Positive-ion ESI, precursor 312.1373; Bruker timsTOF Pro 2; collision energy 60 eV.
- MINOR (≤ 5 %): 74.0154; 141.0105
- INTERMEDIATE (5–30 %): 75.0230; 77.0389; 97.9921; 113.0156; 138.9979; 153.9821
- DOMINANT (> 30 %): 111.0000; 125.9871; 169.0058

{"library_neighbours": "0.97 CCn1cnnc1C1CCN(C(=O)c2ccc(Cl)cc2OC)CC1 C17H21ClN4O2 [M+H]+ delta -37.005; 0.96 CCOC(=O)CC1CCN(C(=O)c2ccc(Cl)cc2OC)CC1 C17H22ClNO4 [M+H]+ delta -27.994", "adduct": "[M+H]+", "neutral_mass": "311.1288", "formula": "C16H22ClNO3", "groups": "amide; alcohol; methoxy; benzene ring; aryl chloride", "smiles": "COc1cc(Cl)ccc1C(=O)N1CCC(O)CC(C)(C)C1"}
